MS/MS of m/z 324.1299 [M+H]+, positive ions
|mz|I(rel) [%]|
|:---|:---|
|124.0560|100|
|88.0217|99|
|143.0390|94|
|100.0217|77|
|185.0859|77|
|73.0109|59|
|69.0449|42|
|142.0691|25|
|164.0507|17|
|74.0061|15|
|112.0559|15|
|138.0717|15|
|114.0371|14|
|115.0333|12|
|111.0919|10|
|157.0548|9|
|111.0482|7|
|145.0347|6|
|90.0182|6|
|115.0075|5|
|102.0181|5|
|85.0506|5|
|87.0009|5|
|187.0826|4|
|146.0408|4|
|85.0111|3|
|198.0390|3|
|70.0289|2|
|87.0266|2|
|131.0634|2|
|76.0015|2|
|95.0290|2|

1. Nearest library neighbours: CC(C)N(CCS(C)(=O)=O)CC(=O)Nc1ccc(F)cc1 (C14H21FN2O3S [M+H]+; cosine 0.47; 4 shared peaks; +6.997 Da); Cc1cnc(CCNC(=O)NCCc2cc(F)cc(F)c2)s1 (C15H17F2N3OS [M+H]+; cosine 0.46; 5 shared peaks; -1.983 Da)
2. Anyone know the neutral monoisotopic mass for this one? 323.1216
3. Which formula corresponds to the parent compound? C14H18FN5OS
4. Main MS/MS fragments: 143.0390 C4H7N4S+, 124.0560 C7H7FN+, 88.0217 C3H6NS+
5. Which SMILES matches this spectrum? CCCn1nnnc1CSC(C)C(=O)Nc1cccc(F)c1
6. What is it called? N-(3-fluorophenyl)-2-{[(1-propyl-1H-1,2,3,4-tetrazol-5-yl)methyl]sulfanyl}propanamide
7. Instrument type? Bruker timsTOF Pro 2
8. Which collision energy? 40 eV
9. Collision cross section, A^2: 176.5
